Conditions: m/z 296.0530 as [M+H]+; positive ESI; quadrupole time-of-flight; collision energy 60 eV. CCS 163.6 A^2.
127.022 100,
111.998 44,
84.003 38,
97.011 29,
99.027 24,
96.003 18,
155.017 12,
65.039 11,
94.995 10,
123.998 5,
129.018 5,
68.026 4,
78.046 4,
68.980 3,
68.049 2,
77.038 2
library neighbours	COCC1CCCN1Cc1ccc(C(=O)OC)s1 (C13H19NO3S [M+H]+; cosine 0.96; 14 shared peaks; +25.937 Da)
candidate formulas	C12H13N3O2S2 (+2.7 ppm), C10H10N5O4P (-4.5 ppm), C12H8ClF2N5 (+7.1 ppm), C7H13F4N3OS2 (+7.1 ppm); 56 CHNOPSFCl formulas within 10 ppm
formula	C12H13N3O2S2
fragments	155.017 C7H7O2S+, 127.022 C6H7OS+, 111.998 C3H2N3S+, 99.027 C5H7S+, 97.011 C5H5S+, 96.003 C5H4S+, 94.995 C5H3S+, 84.003 C4H4S+
smiles	COC(=O)c1ccc(CSc2nnc(C3CC3)[nH]2)s1
